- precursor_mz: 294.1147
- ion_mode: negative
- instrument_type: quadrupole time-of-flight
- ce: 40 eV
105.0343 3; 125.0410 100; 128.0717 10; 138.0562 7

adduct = [M-H]-
formula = C15H18FNO4
smiles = Cc1ccc(F)c(OCC(=O)NC2(C(=O)O)CCCC2)c1
